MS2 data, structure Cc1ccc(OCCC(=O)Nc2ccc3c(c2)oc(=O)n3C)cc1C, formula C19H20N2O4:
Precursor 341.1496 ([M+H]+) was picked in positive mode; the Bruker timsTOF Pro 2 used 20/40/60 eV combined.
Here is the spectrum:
Mz: [77.0387,79.0543,91.0543,92.0496,105.0702,107.0858,123.0808,135.0810,163.0509,165.0664,177.0917,219.0769]
RelativeIntensity: [8,11,7,11,48,12,10,52,69,65,100,15]
annotation: ["C6H5+","C6H7+","C7H7+","C6H6N+","C8H9+","C8H11+","C8H11O+","C9H11O+","C8H7N2O2+","C8H9N2O2+","C11H13O2+","C11H11N2O3+"]
CCS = 192.4
